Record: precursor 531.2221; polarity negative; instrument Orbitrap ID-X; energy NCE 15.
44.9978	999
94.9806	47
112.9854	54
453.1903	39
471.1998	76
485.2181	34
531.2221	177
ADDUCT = [M+HCOO]-
CANDIDATE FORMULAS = C22H41Cl2FN2O2S (-2.2 ppm), C27H34O8 (-3.0 ppm), C23H45Cl2O2PS (-3.3 ppm), C18H37Cl2FN8S (+3.3 ppm), C26H35ClN4OS (+3.9 ppm); 117 CHNOPSFCl formulas within 5 ppm
FORMULA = C27H34O8
FRAGMENTS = 485.2181 C27H33O8-; 471.1998 C26H31O8-; 453.1903 C26H29O7-; 44.9978 CHO2-
NP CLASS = Terpenoids > Triterpenoids > Limonoids
NAME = Methyl 6-hydroxyangolensate
SMILES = C=C1C2CCC3(C)C(c4ccoc4)OC(=O)CC13OC1CC(=O)C(C)(C)C(C(O)C(=O)OC)C12C
MAIN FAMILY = Meliaceae
